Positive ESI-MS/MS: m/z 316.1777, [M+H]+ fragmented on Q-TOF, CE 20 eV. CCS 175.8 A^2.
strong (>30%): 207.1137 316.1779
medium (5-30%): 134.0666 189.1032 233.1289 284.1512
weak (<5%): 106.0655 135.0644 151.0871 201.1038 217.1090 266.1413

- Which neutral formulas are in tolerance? C8H23ClFN9O (+1.9 ppm), C16H21N5O2 (+2.9 ppm), C12H27ClFN3O3 (-6.6 ppm), C13H22F5N3 (-9.4 ppm); 24 CHNOPSFCl formulas within 10 ppm
- Chemical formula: C16H21N5O2
- What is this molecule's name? 2-[(2S,4R)-4-methoxy-2-(3-methyl-1H-1,2,4-triazol-5-yl)pyrrolidine-1-carbonyl]-4,5-dimethylpyridine
- Best-matching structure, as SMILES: COC1CC(c2nc(C)n[nH]2)N(C(=O)c2cc(C)c(C)cn2)C1
